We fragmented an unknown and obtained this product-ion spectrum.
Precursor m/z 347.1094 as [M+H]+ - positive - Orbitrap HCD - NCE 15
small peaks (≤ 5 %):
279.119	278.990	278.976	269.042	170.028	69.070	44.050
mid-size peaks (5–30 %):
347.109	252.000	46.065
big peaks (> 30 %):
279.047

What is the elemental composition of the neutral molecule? C14H22N2O4S2
Best-matching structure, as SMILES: CN(C)S(=O)(=O)c1cc(S(C)(=O)=O)ccc1NCC1CCC1
